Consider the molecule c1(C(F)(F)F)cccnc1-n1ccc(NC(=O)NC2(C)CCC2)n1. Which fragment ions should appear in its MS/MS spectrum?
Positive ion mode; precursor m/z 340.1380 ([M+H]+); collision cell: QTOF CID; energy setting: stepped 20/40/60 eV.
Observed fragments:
155.0428 (0.03);
169.0517 (0.07);
180.0382 (0.03);
187.0426 (0.03);
189.0582 (0.16);
207.0489 (0.04);
209.0644 (0.15);
215.0375 (0.07);
235.0438 (0.58);
255.0496 (0.23);
272.0771 (1.00);
340.1389 (0.06)
